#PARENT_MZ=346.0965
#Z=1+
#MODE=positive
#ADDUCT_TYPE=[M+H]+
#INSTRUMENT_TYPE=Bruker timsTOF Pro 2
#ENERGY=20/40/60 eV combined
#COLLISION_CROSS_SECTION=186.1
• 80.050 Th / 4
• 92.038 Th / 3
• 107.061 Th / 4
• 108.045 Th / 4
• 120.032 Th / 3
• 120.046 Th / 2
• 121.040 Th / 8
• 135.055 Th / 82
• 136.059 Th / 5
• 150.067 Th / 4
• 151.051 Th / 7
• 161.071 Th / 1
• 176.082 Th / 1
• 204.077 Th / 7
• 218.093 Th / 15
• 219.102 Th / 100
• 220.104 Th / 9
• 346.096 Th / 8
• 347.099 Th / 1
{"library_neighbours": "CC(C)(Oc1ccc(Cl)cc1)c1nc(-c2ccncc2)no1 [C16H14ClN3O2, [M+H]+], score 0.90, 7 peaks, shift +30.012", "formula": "C17H16ClN3O3", "precursor_ion": "C17H17ClN3O3+", "smiles": "COc1cnccc1-c1noc(C(C)(C)Oc2ccc(Cl)cc2)n1"}
